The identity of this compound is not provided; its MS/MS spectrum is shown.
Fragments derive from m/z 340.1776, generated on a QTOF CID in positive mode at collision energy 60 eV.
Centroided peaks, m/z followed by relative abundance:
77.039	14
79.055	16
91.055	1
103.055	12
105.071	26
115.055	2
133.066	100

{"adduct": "[M+H]+", "formula": "C18H21N5O2", "rdbe": "11", "smiles": "C1CN(Cc2ccc3c(c2)CCO3)CCN1C(=O)c1nccnc1N"}
